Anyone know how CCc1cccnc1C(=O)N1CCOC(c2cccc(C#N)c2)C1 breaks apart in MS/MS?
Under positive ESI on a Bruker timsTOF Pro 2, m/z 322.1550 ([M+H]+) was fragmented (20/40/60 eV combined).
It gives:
MINOR (0-5%): 171.0919 [C11H11N2+]	177.1026 [C10H13N2O+]	304.1448 [C19H18N3O+]
MODERATE (5-30%): 77.0392 [C6H5+]	78.0344 [C5H4N+]	79.0548 [C6H7+]	134.0604 [C8H8NO+]	152.0710
MAJOR (30-100%): 106.0657 [C7H8N+]	322.1556 [C19H20N3O2+]
